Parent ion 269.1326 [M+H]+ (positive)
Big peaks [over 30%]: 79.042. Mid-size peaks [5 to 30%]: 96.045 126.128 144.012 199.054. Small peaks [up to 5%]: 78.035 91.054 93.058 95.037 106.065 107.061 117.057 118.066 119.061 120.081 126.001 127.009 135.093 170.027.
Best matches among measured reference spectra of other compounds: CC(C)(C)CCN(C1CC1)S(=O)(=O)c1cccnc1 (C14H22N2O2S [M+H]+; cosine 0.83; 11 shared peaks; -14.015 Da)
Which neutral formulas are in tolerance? C13H20N2O2S (+2.9 ppm), C18H17FO (-3.8 ppm), C12H22ClFO3 (+4.4 ppm), C10H19ClF2N4 (-4.9 ppm), C15H18F2O2 (-8.1 ppm); 19 CHNOPSFCl formulas within 10 ppm
From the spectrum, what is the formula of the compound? C13H20N2O2S
Please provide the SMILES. c1ccc(S(=O)(=O)N(C2CC2)C(C)C(C)C)cn1
Instrument: Bruker timsTOF Pro 2
Collision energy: 40 eV
